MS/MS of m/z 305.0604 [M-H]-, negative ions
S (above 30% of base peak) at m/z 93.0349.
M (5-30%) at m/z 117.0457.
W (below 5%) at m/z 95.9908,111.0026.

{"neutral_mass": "306.0674", "formula": "C14H14N2O4S", "fragments": "93.0349 C6H5O-", "rdbe": "9", "smiles": "c1(C(=O)OC)sc(NC(=O)COc2ccccc2)nc1C", "instrument": "Bruker timsTOF Pro 2", "collision_energy": "60 eV", "ccs": "174.7"}
